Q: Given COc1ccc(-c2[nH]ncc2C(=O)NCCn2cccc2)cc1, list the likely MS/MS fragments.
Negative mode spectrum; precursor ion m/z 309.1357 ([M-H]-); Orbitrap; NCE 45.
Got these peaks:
Dominant [above 30% of base peak]: [158.0476 [C9H6N2O-], 294.1112 [C16H14N4O2-]]
Intermediate [5-30%]: [66.0343 [C4H4N-], 130.0416, 173.0711 [C10H9N2O-], 214.0612 [C11H8N3O2-], 228.0769 [C12H10N3O2-], 293.1034 [C16H13N4O2-]]
Minor [below 5%]: [118.0292 [C7H4NO-], 143.0243, 185.0346 [C10H5N2O2-], 212.0819 [C12H10N3O-], 227.0691 [C12H9N3O2-], 242.0925 [C13H12N3O2-], 309.1349 [C17H17N4O2-]]
